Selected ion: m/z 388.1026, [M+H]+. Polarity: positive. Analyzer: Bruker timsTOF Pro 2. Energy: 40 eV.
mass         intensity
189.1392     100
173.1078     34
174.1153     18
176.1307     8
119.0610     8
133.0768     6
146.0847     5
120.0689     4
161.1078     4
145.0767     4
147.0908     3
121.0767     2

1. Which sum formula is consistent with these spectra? C19H22BrN3O
2. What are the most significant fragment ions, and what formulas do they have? 189.1392 C12H17N2+; 174.1153 C11H14N2+; 173.1078 C11H13N2+
3. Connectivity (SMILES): O=C(CNc1ccccc1N1CCCCC1)Nc1ccccc1Br
